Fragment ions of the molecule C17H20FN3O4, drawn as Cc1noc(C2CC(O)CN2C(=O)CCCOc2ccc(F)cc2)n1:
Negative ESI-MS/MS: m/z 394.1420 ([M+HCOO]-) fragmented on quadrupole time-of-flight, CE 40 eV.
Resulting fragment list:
111.0250 : 100; 166.0988 : 11; 280.1094 : 13
